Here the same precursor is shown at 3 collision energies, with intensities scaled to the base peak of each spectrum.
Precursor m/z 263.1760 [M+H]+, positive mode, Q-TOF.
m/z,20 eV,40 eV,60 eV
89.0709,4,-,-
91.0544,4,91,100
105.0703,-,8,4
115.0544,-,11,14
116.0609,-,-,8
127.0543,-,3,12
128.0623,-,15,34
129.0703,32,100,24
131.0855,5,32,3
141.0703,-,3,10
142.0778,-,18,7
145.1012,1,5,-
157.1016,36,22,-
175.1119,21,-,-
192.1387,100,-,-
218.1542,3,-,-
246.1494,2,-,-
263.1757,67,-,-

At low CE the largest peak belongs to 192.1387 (C12H18NO+); by high CE, 91.0544 (C7H7+) is largest.
Fragments	192.1387 C12H18NO+; 175.1119 C12H15O+; 157.1016 C12H13+; 142.0778 C11H10+; 131.0855 C10H11+; 129.0703 C10H9+; 128.0623 C10H8+; 127.0543 C10H7+
Formula	C15H22N2O2
Smiles	CC(N)C(=O)NCC1(c2ccccc2)CCOCC1
